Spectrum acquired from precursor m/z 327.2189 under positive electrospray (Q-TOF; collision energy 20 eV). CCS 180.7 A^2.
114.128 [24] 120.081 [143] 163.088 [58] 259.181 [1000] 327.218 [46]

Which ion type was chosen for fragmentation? [M+H]+. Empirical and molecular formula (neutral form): C19H26N4O. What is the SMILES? n1(Cc2ccc(CNC(=O)NC3CCCC3(C)C)cc2)cccn1.
